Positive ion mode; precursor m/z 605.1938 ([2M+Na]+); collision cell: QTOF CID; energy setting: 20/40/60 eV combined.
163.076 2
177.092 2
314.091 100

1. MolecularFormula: C14H14FN3O3
2. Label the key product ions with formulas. 314.091 C14H14FN3NaO3+
3. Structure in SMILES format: Cc1nc(C(=O)N2CC(O)CC2c2ccc(F)cc2)no1
